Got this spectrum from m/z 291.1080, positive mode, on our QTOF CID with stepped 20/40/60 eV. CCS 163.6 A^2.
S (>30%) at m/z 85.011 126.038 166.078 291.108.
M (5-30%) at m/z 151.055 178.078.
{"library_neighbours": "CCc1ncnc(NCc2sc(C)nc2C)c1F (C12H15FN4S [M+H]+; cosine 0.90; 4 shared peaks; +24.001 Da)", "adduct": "[M+H]+", "candidate_formulas": "C10H18ClF3N2O2 (-0.6 ppm), C8H14F4N4O3 (+1.8 ppm), C14H15FN4S (+2.0 ppm), C10H20F2O5S (+2.7 ppm), C13H20ClFN2S (-4.3 ppm); 37 CHNOPSFCl formulas within 10 ppm", "formula": "C14H15FN4S", "precursor_ion": "C14H16FN4S+", "fragments": "178.078 C9H9FN3+; 166.078 C8H9FN3+; 126.038 C6H8NS+", "smiles": "Cc1nc(CNc2nc3cccc(F)c3n2C)c(C)s1"}
